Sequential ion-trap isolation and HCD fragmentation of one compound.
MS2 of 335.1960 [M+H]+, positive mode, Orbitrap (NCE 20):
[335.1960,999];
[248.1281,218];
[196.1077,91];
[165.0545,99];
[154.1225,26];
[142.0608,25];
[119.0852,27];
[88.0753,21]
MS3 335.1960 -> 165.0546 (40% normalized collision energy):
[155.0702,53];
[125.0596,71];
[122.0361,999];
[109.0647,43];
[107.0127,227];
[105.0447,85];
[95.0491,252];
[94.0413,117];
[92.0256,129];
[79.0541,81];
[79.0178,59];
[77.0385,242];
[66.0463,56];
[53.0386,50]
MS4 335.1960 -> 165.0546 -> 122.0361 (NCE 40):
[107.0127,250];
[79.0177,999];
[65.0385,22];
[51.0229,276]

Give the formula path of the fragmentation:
C18H27N2O4+ -(C9H18N2O)-> C9H9O3+ -(C2H3O)-> C7H6O2+
FORMULA: C18H26N2O4
SMILES: COc1cc(OC)cc(C(=O)NCC2(N3CCOCC3)CCC2)c1
